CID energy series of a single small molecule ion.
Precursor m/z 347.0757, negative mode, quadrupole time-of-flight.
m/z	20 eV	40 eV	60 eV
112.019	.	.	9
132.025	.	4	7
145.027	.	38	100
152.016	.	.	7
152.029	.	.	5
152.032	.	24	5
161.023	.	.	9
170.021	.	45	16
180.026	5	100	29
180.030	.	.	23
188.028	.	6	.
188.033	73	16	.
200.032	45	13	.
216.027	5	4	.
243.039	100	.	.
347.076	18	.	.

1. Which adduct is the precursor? [M-H]-
2. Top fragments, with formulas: 200.032 C9H5F3NO-; 188.033 C8H5F3NO-; 180.026 C9H4F2NO-; 170.021 C8H3F3N-; 145.027 C7H4F3-
3. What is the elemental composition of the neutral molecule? C16H11F3N4O2
4. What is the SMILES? O=C(NCc1nc(-c2ccccn2)no1)c1cccc(C(F)(F)F)c1
